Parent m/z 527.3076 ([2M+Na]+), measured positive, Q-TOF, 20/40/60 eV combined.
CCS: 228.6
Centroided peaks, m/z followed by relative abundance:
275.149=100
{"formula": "C12H20N4O2"}
